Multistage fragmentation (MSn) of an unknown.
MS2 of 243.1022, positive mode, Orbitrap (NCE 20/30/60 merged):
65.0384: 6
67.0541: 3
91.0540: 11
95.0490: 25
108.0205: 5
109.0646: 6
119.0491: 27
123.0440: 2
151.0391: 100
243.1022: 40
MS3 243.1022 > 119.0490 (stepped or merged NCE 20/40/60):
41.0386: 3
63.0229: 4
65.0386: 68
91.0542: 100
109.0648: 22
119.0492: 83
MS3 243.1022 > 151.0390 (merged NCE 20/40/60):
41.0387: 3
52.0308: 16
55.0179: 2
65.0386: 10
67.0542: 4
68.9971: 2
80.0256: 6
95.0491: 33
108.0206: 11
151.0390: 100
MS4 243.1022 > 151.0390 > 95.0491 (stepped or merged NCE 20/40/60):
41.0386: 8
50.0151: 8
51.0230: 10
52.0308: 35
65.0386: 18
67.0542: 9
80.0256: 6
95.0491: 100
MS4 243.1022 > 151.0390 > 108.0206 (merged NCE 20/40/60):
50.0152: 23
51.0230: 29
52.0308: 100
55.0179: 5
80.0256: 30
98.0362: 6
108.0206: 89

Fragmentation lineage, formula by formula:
C15H15O3+ -(C7H8O2)-> C8H7O+
C15H15O3+ -(C7H8)-> C8H7O3+ -(C2O2)-> C6H7O+
C15H15O3+ -(C7H8)-> C8H7O3+ -(C2H3O)-> C6H4O2+
ADDUCT: [M+H]+
FORMULA: C15H14O3
CLASS: Benzenoids > Benzene and substituted derivatives > Benzophenones
SMILES: COc1ccc(C(=O)c2ccc(C)cc2)c(O)c1
NAME: Mexenone
